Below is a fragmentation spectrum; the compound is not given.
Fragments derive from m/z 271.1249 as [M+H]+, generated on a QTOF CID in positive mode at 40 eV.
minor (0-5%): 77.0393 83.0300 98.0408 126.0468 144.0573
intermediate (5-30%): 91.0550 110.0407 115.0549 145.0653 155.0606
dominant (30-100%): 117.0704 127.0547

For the [M+H]+ case the neutral comes to 271.1249 - 1.0073 = 270.1176 Da.
10 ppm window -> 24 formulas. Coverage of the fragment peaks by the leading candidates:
C16H15FN2O +2.9 ppm, 100%
C6H13F3N8O +4.4 ppm, 99%
C9H12F2N8 +8.6 ppm, 100%
The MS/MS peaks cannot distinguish C16H15FN2O from C9H12F2N8. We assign C16H15FN2O (+2.9 ppm error, RDBE 10).
Proposed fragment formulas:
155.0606 C10H7N2+, loss of C6H9FO
145.0653 C10H9O+, loss of C6H7FN2
127.0547 C10H7+, loss of C6H9FN2O
117.0704 C9H9+, loss of C7H7FN2O
110.0407 C6H5FN+, loss of C10H11NO
Fragment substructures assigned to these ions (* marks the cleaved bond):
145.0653 *C(=O)C1CC1c1ccccc1
117.0704 *C1CC1c1ccccc1
110.0407 *Cc1ncccc1F
The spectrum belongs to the C16H15FN2O compound O=C(NCc1ncccc1F)C1CC1c1ccccc1.
